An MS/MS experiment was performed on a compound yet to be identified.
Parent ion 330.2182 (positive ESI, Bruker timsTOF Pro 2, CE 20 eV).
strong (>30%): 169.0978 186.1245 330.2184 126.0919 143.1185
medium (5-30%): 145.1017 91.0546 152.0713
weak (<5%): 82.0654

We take [M+H]+, so the intact neutral weighs 330.2182 - 1.0073 = 329.2109 Da.
We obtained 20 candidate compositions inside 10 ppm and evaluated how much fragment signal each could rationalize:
C16H28FN3O3 -1.7 ppm, 95%
C19H27N3O2 +1.8 ppm, 100%
C17H32NO3P -3.2 ppm, 24%
C12H24FN9O +6.5 ppm, 41%
C16H31N3O2S -8.4 ppm, 95%
The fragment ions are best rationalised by C19H27N3O2 (delta +1.8 ppm, RDBE 8).
Which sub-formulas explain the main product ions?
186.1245 C8H16N3O2+, loss of C11H12
169.0978 C8H13N2O2+, loss of C11H15N
152.0713 C8H10NO2+, loss of C11H18N2
145.1017 C11H13+, loss of C8H15N3O2
143.1185 C7H15N2O+, loss of C12H13NO
126.0919 C7H12NO+, loss of C12H16N2O
91.0546 C7H7+, loss of C12H21N3O2; benzyl/tropylium
Proposed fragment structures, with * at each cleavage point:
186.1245 *NC(=O)N1CCC(CC(N)=O)CC1
169.0978 *C(=O)N1CCC(CC(N)=O)CC1
152.0713 *C(=O)CC1CCN(C(*)=O)CC1
145.1017 *C(Cc1ccccc1)C1CC1
Identified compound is 4-(carbamoylmethyl)-N-(1-cyclopropyl-2-phenylethyl)piperidine-1-carboxamide; C19H27N3O2; NC(=O)CC1CCN(C(=O)NC(Cc2ccccc2)C2CC2)CC1
